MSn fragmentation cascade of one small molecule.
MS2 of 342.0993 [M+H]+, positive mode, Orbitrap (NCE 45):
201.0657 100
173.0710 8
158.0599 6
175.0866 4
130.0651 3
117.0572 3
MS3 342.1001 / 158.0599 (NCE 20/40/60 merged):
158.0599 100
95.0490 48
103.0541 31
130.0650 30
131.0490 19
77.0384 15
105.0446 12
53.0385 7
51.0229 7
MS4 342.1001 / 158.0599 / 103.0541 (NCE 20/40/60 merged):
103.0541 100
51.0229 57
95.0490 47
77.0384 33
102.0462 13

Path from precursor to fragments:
C18H17ClN3O2+, minus C8H9ClN2O gives C10H8NO+, minus C2HNO gives C8H7+
FORMULA	C18H16ClN3O2
SMILES	O=C(NCc1ccc(Cl)cc1)NCc1ccc(-c2ccoc2)nc1
